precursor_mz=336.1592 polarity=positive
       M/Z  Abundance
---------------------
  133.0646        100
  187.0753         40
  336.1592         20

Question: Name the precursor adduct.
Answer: [M+H]+
Question: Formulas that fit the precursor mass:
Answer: C21H21NO3 (-0.7 ppm), C13H23ClFN5O2 (-1.5 ppm), C16H21F4NO2 (+3.2 ppm); 23 CHNOPSFCl formulas within 5 ppm
Question: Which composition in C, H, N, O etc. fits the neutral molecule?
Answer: C21H21NO3
Question: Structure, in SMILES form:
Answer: Cc1ccc(C)c(C(=O)N2CCC3(CC(=O)c4ccccc4O3)C2)c1
Question: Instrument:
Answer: Orbitrap ID-X
Question: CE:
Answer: NCE 30
